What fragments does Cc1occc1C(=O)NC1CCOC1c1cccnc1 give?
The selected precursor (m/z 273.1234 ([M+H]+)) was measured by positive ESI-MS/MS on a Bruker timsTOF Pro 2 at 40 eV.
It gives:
Ion m/z = 80.050,103.055,108.045,109.029,110.060,120.081,121.065,130.066,131.050,148.076
Abund = 4,3,3,100,4,4,5,7,10,44
ann = C5H6N+,C8H7+,C6H6NO+,C6H5O2+,C6H8NO+,C8H10N+,C8H9O+,C9H8N+,C9H7O+,C9H10NO+
Ion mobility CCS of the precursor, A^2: 165.9
